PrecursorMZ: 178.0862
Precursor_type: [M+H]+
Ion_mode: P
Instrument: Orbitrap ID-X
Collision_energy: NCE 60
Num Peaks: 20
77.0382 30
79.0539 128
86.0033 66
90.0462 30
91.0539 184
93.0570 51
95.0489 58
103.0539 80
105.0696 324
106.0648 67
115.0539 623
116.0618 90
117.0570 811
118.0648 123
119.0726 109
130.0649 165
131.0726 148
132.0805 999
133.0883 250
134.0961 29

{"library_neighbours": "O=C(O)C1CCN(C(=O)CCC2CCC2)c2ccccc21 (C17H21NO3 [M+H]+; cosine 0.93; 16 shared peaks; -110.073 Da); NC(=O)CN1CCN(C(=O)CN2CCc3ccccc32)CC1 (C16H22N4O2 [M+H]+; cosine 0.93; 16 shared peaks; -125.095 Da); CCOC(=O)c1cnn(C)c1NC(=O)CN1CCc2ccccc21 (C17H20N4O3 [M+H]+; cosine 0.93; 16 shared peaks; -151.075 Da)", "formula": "C10H11NO2", "fragments": "133.0883 C9H11N+; 132.0805 C9H10N+; 117.0570 C8H7N+; 115.0539 C9H7+; 105.0696 C8H9+", "diagnostic_ions": "91.0539 = benzyl/tropylium", "smiles": "O=C(O)Cc1ccc2c(c1)NCC2"}
